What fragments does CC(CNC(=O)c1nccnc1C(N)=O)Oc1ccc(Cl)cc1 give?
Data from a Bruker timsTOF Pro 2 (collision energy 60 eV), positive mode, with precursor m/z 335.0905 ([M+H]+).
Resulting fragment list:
162.031 8
146.072 24
141.012 11
132.019 8
131.048 9
119.061 47
118.040 16
117.045 39
111.000 14
107.060 16
106.040 100
104.025 36
98.999 7
94.042 7
93.045 17
92.050 34
80.050 7
79.030 92
78.034 17
77.039 7
